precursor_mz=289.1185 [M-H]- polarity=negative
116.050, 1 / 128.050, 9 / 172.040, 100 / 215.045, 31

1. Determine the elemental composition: C15H18N2O4
2. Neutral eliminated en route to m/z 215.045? C4H10O
3. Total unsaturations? 8
4. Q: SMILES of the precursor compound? CC(C)(C)OC(=O)NC(Cc1ccc(C#N)cc1)C(=O)O
5. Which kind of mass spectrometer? Orbitrap ID-X
6. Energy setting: 20% (normalized)
